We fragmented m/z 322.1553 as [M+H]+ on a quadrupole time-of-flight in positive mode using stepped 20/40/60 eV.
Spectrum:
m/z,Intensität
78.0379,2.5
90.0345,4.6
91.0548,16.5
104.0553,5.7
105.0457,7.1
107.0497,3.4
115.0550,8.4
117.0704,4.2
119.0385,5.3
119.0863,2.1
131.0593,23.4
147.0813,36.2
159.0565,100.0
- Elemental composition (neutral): C19H19N3O2
- how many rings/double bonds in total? 12
- What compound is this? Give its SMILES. COc1ccc(C2(NC(=O)c3nc(C)n4ccccc34)CC2)cc1
- Proper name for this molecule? N-[1-(4-methoxyphenyl)cyclopropyl]-3-methylimidazo[1,5-a]pyridine-1-carboxamide
